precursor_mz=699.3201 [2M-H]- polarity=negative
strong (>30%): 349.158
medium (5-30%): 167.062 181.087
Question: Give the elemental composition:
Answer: C18H23FN2O4
Question: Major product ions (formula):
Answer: 181.087 C10H13O3-
Question: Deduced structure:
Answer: CC(=O)Nc1ccc(F)c(NC(=O)CC2(CC(=O)O)CCCCC2)c1
Question: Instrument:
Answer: Bruker timsTOF Pro 2
Question: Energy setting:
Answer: 40 eV
Question: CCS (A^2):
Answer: 249.8
